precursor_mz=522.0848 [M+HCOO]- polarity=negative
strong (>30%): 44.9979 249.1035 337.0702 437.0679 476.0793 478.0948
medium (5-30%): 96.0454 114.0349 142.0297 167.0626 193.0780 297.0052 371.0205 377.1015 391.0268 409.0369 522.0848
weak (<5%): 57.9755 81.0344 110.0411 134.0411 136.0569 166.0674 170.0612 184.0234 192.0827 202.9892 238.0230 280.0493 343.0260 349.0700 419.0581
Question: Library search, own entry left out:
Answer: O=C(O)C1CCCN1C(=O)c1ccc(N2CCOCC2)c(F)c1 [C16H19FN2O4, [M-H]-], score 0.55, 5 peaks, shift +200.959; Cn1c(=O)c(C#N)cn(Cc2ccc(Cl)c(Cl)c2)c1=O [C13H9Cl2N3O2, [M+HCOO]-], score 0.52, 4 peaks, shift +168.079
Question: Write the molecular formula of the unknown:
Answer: C21H15F4N5O2S
Question: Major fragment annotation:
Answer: 478.0948 C21H16F4N5O2S-; 476.0793 C21H14F4N5O2S-; 193.0780 C10H10FN2O-; 167.0626 C8H8FN2O-; 114.0349 C8H4N-
Question: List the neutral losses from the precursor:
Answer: CH2O2 (formic acid from the adduct) to 476.0793
Question: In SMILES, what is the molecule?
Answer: C12(CCC1)C(=O)N(c1cnc(C#N)c(C(F)(F)F)c1)C(=S)N2c1ccc(C(=O)NC)c(F)c1
Question: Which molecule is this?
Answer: apalutamide
Question: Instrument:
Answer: Orbitrap ID-X
Question: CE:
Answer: stepped or merged NCE 15/20/60
